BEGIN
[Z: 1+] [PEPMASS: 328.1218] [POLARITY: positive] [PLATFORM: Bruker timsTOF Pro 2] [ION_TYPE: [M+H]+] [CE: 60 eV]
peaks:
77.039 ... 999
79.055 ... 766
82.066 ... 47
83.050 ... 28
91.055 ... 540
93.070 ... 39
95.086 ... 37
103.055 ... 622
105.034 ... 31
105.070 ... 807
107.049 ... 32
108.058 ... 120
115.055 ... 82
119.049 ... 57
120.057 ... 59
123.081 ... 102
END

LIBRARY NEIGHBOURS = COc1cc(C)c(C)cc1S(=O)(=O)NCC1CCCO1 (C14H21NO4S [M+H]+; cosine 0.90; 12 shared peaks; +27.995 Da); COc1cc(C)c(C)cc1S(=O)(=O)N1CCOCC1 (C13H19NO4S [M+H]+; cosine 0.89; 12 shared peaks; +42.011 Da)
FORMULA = C15H21NO5S
DIAGNOSTIC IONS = 77.039 = phenyl
SMILES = COc1cc(C)cc(C)c1S(=O)(=O)N1CC(C)C(C(=O)O)C1
NAME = rac-(3R,4R)-1-(2-methoxy-4,6-dimethylbenzenesulfonyl)-4-methylpyrrolidine-3-carboxylic acid
